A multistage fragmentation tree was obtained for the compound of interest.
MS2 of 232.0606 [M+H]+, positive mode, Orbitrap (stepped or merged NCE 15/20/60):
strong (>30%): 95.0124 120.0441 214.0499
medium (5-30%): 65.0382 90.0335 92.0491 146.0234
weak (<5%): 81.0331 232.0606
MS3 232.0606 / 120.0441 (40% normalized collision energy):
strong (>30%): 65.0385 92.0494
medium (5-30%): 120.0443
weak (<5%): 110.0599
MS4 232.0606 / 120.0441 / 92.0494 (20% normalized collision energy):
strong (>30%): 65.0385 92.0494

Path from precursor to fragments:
C12H10NO4+, minus C5H4O3 gives C7H6NO+, minus CO gives C6H6N+
{"formula": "C12H9NO4", "smiles": "O=C(Nc1ccccc1C(=O)O)c1ccco1", "name": "2-(furan-2-amido)benzoic acid"}
